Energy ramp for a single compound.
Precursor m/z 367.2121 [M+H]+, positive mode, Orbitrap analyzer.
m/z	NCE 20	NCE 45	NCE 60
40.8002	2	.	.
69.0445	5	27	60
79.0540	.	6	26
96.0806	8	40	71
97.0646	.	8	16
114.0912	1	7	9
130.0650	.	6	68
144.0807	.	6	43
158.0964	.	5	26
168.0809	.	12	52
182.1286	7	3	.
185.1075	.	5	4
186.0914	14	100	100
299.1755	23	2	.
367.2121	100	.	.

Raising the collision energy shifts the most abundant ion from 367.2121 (C21H27N4O2+) to 186.0914 (C12H12NO+).
FRAGMENTS: 299.1755 C18H23N2O2+; 186.0914 C12H12NO+; 168.0809 C12H10N+; 158.0964 C11H12N+; 144.0807 C10H10N+; 130.0650 C9H8N+; 97.0646 C6H9O+; 96.0806 C6H10N+
FORMULA: C21H26N4O2
SMILES: O=C(CCCc1c[nH]c2ccccc12)NC1CC(Cn2ccnc2)CC1O
